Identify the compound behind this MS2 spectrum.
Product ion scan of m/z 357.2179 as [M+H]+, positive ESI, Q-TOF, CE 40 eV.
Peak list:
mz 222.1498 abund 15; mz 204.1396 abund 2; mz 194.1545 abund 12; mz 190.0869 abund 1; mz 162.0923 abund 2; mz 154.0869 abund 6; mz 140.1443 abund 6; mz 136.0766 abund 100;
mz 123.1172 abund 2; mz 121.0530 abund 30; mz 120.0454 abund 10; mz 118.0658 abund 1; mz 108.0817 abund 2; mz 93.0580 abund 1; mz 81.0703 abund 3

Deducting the [M+H]+ adduct from the precursor gives 357.2179 - 1.0073 = 356.2106 Da.
42 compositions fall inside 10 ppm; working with C21H28N2O3 (+1.8 ppm; RDBE 9).
Sub-formulas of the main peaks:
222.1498 C13H20NO2+, loss of C8H9NO
194.1545 C12H20NO+, loss of C9H9NO2
154.0869 C8H12NO2+, loss of C13H17NO
140.1443 C9H18N+, loss of C12H11NO3
136.0766 C8H10NO+, loss of C13H19NO2
121.0530 C7H7NO+, loss of C14H22NO2
120.0454 C7H6NO+, loss of C14H23NO2
Substructures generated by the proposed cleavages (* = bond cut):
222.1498 *C(=O)CC(*)C(=O)N1CCCC2CCCCC21
140.1443 *N1CCCC2CCCCC21
136.0766 *CN(*)c1ccccc1OC
121.0530 *N(*)c1ccccc1OC
What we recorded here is 4-(decahydroquinoline-1-carbonyl)-1-(2-methoxyphenyl)pyrrolidin-2-one, with formula C21H28N2O3 and SMILES C1C(C(=O)N2CCCC3CCCCC32)CC(=O)N1c1ccccc1OC.
Isomers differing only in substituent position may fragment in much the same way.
